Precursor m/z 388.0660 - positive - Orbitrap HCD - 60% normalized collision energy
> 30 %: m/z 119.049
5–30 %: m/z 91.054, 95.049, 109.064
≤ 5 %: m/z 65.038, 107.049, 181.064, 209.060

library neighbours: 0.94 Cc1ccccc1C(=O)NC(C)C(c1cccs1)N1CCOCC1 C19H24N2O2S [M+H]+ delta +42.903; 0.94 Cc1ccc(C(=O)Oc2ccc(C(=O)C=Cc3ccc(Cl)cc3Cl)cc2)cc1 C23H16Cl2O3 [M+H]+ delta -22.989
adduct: [M+H]+
formula: C19H17NO4S2
fragments: 119.049 C8H7O+, 109.064 C7H9O+, 95.049 C6H7O+, 91.054 C7H7+
smiles: COc1ccc(N(C(=O)c2ccccc2C)S(=O)(=O)c2cccs2)cc1
